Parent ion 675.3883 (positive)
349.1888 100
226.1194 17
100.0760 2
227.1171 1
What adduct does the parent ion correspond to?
[2M+Na]+
What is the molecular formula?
C20H26N2O2
Fragmentation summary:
349.1888 C20H26N2NaO2+, 226.1194 C13H17NNaO+
What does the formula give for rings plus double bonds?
9
Functional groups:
urea; benzene ring; piperidine
Any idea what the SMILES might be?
O=C(NCC1=CCCC1)N1CCCC2OC(c3ccccc3)CC21
MS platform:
Bruker timsTOF Pro 2
Which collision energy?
60 eV
CCS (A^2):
260.0
